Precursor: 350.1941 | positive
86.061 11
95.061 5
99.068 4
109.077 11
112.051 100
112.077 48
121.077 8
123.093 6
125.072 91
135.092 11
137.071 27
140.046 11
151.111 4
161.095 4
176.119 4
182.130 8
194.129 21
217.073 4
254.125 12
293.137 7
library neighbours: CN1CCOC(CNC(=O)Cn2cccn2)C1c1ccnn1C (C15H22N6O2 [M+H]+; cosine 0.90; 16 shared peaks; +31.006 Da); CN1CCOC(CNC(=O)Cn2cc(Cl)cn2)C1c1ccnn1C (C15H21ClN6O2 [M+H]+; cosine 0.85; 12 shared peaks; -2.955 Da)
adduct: [M+H]+
neutral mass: 349.1862
formula: C15H23N7O3
groups: amide; tertiary amine; morpholine; pyrazole
smiles: CN1CCOC(CNC(=O)Cn2ncn(C)c2=O)C1c1ccnn1C
instrument: Bruker timsTOF Pro 2
collision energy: 40 eV
ccs: 175.0
